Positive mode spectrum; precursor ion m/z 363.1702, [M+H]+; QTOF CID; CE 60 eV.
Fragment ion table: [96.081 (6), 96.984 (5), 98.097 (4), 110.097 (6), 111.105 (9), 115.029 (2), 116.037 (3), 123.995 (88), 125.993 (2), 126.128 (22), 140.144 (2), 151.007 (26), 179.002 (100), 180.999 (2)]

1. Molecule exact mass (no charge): 362.1622
2. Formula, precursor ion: C17H24ClN6O+
3. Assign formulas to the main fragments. 126.128 C8H16N+, 123.995 C6H3ClN+, 111.105 C7H13N+, 110.097 C7H12N+, 98.097 C6H12N+, 96.081 C6H10N+
4. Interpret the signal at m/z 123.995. C6H3ClN+
5. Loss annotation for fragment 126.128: C9H8ClN5O
6. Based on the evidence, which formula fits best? C17H23ClN6O
7. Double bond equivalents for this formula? 9
8. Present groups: amide, tertiary amine, benzene ring, piperidine, aryl chloride
9. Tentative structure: CN1CCCC(C)(C)C1CNC(=O)c1ccc(-n2cnnn2)cc1Cl
10. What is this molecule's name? 2-chloro-4-(1H-1,2,3,4-tetrazol-1-yl)-N-[(1,3,3-trimethylpiperidin-2-yl)methyl]benzamide
